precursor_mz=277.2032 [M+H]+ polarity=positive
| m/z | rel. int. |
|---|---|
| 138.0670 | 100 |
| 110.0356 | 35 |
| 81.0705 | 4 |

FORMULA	C15H24N4O
SMILES	CCn1nc(C)c(C(=O)N2CCC(C)C3(CCC3)C2)n1
NAME	6-(2-ethyl-5-methyl-2H-1,2,3-triazole-4-carbonyl)-9-methyl-6-azaspiro[3.5]nonane
INSTRUMENT	Bruker timsTOF Pro 2
COLLISION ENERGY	40 eV
CCS	165.6
